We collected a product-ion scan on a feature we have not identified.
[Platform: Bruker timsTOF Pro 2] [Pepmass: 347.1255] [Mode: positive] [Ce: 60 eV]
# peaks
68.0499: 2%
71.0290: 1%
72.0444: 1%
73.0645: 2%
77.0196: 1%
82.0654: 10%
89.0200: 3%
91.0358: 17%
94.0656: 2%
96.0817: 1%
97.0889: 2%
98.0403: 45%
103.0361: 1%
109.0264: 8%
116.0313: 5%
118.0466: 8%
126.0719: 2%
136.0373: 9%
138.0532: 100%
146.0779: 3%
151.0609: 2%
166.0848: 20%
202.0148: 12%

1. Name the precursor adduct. [M+H]+
2. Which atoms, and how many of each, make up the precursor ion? C12H22F3N2O4S+
3. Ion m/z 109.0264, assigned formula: C4H4F3+
4. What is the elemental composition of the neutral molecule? C12H21F3N2O4S
5. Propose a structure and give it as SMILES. CC(C)C(O)C(=O)N1CC(C(F)(F)F)C(S(=O)(=O)N(C)C)C1
6. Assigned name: (3S,4S)-1-[(2R)-2-hydroxy-3-methylbutanoyl]-N,N-dimethyl-4-(trifluoromethyl)pyrrolidine-3-sulfonamide
